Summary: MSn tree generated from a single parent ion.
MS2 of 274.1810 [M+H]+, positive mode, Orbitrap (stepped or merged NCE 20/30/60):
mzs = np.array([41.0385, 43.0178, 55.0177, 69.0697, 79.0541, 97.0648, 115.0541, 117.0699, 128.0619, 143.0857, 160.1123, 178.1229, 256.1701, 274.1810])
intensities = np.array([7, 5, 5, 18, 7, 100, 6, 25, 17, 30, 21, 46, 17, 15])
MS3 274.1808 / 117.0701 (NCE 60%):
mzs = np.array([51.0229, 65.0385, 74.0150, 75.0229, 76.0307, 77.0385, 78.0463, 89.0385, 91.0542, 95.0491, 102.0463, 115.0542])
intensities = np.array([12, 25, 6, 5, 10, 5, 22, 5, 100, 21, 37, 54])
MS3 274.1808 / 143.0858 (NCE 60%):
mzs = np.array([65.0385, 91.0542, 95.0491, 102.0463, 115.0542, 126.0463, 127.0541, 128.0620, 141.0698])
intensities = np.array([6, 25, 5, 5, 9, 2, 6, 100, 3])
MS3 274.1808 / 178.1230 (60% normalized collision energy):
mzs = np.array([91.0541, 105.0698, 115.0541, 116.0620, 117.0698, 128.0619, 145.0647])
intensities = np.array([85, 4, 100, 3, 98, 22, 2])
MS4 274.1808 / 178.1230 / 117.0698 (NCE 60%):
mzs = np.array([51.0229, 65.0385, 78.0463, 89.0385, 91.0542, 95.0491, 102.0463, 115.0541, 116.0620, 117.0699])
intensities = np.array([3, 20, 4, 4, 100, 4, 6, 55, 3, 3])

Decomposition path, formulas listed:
C17H24NO2+, minus C8H15NO2 gives C9H9+
C17H24NO2+, minus C6H13NO2 gives C11H11+
C17H24NO2+, minus C6H8O gives C11H16NO+, minus C2H7NO gives C9H9+
1. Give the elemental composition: C17H23NO2
2. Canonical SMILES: CC1(C)CC1C(=O)NCC1CCC(c2ccccc2)O1
